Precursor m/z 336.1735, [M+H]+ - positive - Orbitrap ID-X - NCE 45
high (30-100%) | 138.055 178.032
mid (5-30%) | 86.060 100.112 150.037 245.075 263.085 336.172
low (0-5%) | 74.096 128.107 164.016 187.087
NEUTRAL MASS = 335.1667
PRECURSOR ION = C17H26N3O2S+
FRAGMENTS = 263.085 C13H15N2O2S+; 245.075 C13H13N2OS+; 178.032 C9H8NOS+; 150.037 C8H8NS+; 138.055 C7H8NO2+
NEUTRAL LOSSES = C4H11N (diethylamine) to 263.085
FORMULA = C17H25N3O2S
RDBE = 7
GROUPS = amide, lactam, tertiary amine, thioether, benzene ring
SMILES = CCN(CC)CCNC(=O)CC1CSc2ccccc2NC1=O
